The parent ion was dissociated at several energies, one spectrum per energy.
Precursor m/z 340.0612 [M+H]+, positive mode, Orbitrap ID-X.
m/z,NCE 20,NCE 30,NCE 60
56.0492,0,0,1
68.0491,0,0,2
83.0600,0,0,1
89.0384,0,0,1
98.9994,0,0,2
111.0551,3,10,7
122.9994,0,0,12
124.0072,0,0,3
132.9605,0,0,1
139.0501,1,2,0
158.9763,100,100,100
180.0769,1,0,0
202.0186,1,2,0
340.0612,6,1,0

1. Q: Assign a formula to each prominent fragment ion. 158.9763 C7H5Cl2+, 122.9994 C7H4Cl+
2. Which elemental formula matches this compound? C15H15Cl2N3O2
3. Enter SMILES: CCN(Cc1ccc(Cl)c(Cl)c1)C(=O)c1ccnc(OC)n1
